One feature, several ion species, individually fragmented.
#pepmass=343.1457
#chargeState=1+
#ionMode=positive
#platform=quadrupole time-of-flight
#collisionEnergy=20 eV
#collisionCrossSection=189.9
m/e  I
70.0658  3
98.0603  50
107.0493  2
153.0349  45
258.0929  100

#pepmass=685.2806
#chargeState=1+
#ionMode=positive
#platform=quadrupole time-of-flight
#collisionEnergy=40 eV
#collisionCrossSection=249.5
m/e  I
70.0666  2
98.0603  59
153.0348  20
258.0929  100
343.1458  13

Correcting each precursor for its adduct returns 342.1384 from 343.1457 as [M+H]+; 342.1367 from 685.2806 as [2M+H]+.
formula: C19H19FN2O3
fragments: from the [M+H]+ precursor, 258.0929 C15H13FNO2+; 153.0349 C8H6FO2+; 98.0603 C5H8NO+
smiles: COc1cc(C(=O)Nc2ccc(CN3CCCC3=O)cc2)ccc1F
